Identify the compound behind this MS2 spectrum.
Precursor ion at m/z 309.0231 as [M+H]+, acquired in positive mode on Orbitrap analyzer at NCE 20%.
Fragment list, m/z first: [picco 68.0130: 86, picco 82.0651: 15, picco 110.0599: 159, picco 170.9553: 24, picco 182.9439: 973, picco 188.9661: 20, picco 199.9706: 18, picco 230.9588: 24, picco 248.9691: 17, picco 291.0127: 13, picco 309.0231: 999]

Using [M+H]+, the arithmetic 309.0231 - 1.0073 gives 308.0158 Da for M.
The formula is C13H13BrN2O2 (-0.7 ppm, RDBE 8).
Given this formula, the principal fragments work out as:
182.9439 C7H4BrO+, loss of C6H10N2O
110.0599 C6H8NO+, loss of C7H6BrNO
68.0130 C3H2NO+, loss of C10H12BrNO
Likely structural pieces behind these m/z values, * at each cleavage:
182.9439 *C(=O)c1ccccc1Br
110.0599 *NC1=CC(=O)CCC1
Identified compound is 2-bromo-N'-(3-oxo-1-cyclohexen-1-yl)benzohydrazide; C13H13BrN2O2; C1(NNC(=O)c2ccccc2Br)=CC(=O)CCC1
